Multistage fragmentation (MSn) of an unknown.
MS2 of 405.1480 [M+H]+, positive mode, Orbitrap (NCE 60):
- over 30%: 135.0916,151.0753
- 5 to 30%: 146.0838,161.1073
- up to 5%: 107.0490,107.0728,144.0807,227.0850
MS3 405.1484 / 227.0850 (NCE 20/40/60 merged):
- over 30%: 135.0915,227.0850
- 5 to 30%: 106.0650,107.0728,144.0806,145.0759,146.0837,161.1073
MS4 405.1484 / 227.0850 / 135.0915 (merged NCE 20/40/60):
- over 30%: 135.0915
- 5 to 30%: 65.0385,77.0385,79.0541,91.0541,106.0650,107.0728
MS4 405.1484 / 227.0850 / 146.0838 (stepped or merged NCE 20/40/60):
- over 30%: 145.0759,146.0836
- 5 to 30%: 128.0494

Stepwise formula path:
C20H25N2O5S+, minus C10H10O3 gives C10H15N2O2S+, minus C2H4O2S gives C8H11N2+
C20H25N2O5S+, minus C10H10O3 gives C10H15N2O2S+, minus CH5O2S gives C9H10N2+
Formula	C20H24N2O5S
Smiles	c1(N2CCCS2(=O)=O)ccc(C)c(NC(=O)Cc2ccc(OC)c(OC)c2)c1
